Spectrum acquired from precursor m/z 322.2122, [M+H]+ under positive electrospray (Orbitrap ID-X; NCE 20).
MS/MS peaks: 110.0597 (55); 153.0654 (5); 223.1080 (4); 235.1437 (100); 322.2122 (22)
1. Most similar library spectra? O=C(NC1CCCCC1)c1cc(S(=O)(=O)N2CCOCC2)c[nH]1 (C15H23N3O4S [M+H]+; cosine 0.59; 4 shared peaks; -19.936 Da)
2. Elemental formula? C17H27N3O3
3. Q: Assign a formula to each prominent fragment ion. 235.1437 C13H19N2O2+; 223.1080 C11H15N2O3+; 153.0654 C7H9N2O2+; 110.0597 C6H8NO+
4. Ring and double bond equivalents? 6
5. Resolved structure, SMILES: O=C(NCC(c1ccco1)N1CCOCC1)NC1CCCCC1
